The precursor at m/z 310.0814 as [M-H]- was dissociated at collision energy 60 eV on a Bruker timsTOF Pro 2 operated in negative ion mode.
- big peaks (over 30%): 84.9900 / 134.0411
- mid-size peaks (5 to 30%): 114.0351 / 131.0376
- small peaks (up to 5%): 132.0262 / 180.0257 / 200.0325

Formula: C14H12F3N3O2
Precursor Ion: C14H11F3N3O2-
Groups: amide, nitrile, benzene ring, indole, trifluoromethyl
Smiles: C(C#N)CN(C)C(=O)c1cc2ccc(OC(F)(F)F)cc2[nH]1
